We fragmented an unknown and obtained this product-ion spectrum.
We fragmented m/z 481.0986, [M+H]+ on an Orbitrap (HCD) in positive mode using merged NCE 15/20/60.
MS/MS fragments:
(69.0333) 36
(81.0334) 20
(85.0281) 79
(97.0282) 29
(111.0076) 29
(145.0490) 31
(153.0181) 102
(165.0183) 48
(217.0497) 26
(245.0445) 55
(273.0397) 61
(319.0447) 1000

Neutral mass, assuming [M+H]+: 481.0986 - 1.0073 = 480.0913 Da.
5 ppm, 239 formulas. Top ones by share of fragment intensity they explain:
C18H20F4N4O3S2 +0.1 ppm, 100%
C16H23ClFN6O4PS +0.3 ppm, 100%
C20H18F2N4O6S -0.4 ppm, 100%
C21H20O13 +1.9 ppm, 98%
Tie-break: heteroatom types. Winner C21H20O13 (+1.9 ppm, RDBE 12); runner-up C18H20F4N4O3S2 needs more element kinds.
Assigned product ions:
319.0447 C15H11O8+, loss of an anhydrohexose (C6H10O5)
273.0397 C14H9O6+, loss of C7H12O7
165.0183 C8H5O4+, loss of C13H16O9
153.0181 C7H5O4+, loss of C14H16O9; flavonoid A-ring RDA ion (1,3A+)
145.0490 C6H9O4+, loss of C15H12O9
85.0281 C4H5O2+, loss of C17H16O11
69.0333 C4H5O+, loss of C17H16O12
The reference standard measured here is myricetin-3-O-hexoside, C21H20O13, O=c1c(OC2OC(CO)C(O)C(O)C2O)c(-c2cc(O)c(O)c(O)c2)oc2cc(O)cc(O)c12.
Natural-product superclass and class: Shikimates and Phenylpropanoids / Flavonoids
Name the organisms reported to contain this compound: Betula pubescens, Betula pendula, Vitis vinifera, among others
